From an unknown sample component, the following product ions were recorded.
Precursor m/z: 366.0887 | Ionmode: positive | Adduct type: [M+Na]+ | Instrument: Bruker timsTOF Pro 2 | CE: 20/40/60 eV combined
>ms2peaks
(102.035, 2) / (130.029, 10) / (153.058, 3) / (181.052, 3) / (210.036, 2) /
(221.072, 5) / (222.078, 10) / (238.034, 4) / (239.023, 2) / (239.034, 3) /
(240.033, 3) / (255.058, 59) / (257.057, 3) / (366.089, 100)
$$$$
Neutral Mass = 343.0991
Precursor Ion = C17H17N3NaO3S+
Fragments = 255.058 C14H11N2OS+; 238.034 C14H8NOS+
Formula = C17H17N3O3S
Rdbe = 11
Groups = carbamate; benzene ring; thiophene
Smiles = CN(C)C(=O)OCCn1nc(-c2cccs2)c2ccccc2c1=O
